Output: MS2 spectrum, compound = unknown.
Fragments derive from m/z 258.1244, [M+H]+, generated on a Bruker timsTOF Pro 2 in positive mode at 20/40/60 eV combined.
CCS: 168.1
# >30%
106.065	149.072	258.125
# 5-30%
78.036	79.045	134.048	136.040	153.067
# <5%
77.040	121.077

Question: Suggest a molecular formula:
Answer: C14H15N3O2
Question: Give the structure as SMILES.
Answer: CC(NC(=O)c1cc(C2CC2)on1)c1cccnc1
